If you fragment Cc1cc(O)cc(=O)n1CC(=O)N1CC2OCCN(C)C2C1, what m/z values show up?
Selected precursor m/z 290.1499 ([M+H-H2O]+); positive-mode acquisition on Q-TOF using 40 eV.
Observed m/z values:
high (> 30 %): 119.0369 [C7H5NO+],149.0613 | mid (5–30 %): 121.0288 [C7H5O2+],160.0511,189.0669 [C10H9N2O2+],231.1132 [C13H15N2O2+] | low (≤ 5 %): 131.0371 [C8H5NO+]
